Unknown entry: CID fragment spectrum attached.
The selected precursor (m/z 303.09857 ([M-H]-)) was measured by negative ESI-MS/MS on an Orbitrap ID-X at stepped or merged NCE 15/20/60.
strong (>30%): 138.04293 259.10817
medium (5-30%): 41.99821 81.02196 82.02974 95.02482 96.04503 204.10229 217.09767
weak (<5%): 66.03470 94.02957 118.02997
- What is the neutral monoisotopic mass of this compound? 304.1059
- Assign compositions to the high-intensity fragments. 259.10817 C14H15N2O3-; 138.04293 C6H6N2O2-; 82.02974 C4H4NO-
- Formula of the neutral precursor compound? C15H16N2O5
- Functional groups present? carboxylic acid; amide; methoxy; benzene ring
- Tentative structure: COc1ccc(C(NC(=O)Cc2cc(C)on2)C(=O)O)cc1
